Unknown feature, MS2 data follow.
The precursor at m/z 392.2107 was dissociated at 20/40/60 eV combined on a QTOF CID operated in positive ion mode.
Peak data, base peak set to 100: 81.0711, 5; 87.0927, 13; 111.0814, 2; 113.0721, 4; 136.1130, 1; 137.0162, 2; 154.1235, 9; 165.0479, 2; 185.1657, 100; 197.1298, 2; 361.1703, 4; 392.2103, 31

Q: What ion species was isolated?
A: [M+H]+
Q: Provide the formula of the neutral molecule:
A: C21H30ClN3O2
Q: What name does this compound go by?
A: N-{[1-(4-chlorophenyl)cyclopropyl]methyl}-7-methyl-3-oxa-7,10-diazaspiro[5.6]dodecane-10-carboxamide
Q: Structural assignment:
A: CN1CCN(C(=O)NCC2(c3ccc(Cl)cc3)CC2)CCC12CCOCC2
